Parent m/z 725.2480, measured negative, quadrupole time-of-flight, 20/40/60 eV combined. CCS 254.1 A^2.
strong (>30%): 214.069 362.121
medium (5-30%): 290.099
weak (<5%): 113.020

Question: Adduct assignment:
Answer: [2M-H]-
Question: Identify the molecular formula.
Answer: C19H19F2NO4
Question: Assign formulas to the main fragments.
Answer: 362.121 C19H18F2NO4-, 214.069 C10H10F2NO2-
Question: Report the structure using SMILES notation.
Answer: COc1ccc(CC(=O)N(CCC(=O)O)Cc2ccc(F)c(F)c2)cc1
